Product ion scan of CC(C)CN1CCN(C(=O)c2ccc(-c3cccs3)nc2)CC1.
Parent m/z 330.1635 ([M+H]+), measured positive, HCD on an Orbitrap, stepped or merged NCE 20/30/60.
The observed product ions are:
m/z;Int.
133.0103;41
160.0212;11
178.0318;13
188.0163;100
231.0588;3
287.1217;3
330.1631;52
